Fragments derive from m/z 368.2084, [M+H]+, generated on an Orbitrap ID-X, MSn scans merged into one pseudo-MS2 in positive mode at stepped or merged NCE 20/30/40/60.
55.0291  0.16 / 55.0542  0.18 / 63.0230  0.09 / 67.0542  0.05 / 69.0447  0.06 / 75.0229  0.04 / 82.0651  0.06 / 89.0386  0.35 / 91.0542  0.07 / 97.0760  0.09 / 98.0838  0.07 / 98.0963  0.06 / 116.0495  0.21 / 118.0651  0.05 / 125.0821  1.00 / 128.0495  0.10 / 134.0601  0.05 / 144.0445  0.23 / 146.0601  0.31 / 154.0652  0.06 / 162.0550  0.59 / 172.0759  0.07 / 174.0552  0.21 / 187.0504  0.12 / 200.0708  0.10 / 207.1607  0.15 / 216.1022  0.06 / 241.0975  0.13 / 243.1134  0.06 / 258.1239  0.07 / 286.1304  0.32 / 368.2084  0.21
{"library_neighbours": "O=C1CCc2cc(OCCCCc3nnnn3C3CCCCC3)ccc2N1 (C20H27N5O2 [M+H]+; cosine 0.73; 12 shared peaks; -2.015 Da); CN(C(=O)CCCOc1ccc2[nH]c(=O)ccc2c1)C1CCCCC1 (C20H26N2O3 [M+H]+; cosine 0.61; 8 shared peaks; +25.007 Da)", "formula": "C20H25N5O2", "fragments": "286.1304 C14H16N5O2+; 174.0552 C10H8NO2+; 162.0550 C9H8NO2+; 146.0601 C9H8NO+; 144.0445 C9H6NO+; 125.0821 C5H9N4+; 116.0495 C8H6N+; 55.0542 C4H7+", "smiles": "C(CCOc1ccc2[nH]c(=O)ccc2c1)Cc1nnnn1C1CCCCC1", "name": "3,4-Dehydro Cilostazol"}
